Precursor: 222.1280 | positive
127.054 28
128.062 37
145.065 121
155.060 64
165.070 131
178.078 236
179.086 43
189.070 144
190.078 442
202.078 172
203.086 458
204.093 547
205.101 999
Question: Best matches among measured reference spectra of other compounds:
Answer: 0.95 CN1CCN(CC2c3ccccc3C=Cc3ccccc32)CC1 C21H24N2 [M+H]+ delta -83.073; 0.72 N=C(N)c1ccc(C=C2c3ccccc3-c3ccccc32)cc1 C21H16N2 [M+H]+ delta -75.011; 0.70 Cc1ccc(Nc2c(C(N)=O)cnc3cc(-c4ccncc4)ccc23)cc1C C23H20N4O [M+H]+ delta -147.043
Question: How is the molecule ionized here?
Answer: [M+H]+
Question: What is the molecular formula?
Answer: C16H15N
Question: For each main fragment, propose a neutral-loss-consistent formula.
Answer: 205.101 C16H13+; 204.093 C16H12+; 190.078 C15H10+
Question: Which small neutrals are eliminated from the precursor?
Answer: H3N (ammonia) to 205.101
Question: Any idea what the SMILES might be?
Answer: CC12NC(Cc3ccccc31)c1ccccc12
Question: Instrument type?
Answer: Orbitrap ID-X
Question: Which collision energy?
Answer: 60% (normalized)
